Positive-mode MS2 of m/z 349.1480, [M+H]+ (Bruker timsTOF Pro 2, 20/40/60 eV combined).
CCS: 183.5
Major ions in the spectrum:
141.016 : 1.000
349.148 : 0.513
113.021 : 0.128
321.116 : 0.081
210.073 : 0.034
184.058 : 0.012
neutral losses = C2H4 (ethylene) to 321.116
formula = C17H18F2N4O2
smiles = CCOc1cc(N2CCN(C(=O)c3ccc(F)cc3F)CC2)ncn1
